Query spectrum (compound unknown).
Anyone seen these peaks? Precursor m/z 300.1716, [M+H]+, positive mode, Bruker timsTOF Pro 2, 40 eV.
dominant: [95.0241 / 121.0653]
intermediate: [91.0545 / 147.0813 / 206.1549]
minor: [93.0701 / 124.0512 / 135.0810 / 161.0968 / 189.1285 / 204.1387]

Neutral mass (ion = [M+H]+): 300.1716 - 1.0073 = 299.1643 Da.
Considering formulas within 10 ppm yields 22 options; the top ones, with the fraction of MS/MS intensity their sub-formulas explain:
C10H21N9S +0.9 ppm, 100%
C17H21N3O2 +3.2 ppm, 100%
C12H22ClN7 +6.0 ppm, 100%
The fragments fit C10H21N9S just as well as C17H21N3O2, but the true formula is C17H21N3O2 (+3.2 ppm, RDBE 9).
Fragment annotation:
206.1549 C13H20NO+, loss of C4H2N2O
147.0813 C10H11O+, loss of C7H11N3O
121.0653 C8H9O+, loss of C9H13N3O
95.0241 C4H3N2O+, loss of C13H19NO
93.0701 C7H9+, loss of C10H13N3O2
91.0545 C7H7+, loss of C10H15N3O2; benzyl/tropylium
Solution: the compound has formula C17H21N3O2 and SMILES COc1ccccc1CC1CCCN(C(=O)c2cc[nH]n2)C1.
